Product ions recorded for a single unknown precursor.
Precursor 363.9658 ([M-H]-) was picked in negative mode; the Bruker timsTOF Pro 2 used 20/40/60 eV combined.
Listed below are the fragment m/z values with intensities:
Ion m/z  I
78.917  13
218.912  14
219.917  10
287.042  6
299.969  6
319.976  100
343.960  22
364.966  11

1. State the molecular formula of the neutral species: C12H13BrFNO4S
2. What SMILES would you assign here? O=C(O)C1CCCN(S(=O)(=O)c2ccc(Br)cc2F)C1
3. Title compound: 1-(4-bromo-2-fluorobenzenesulfonyl)piperidine-3-carboxylic acid
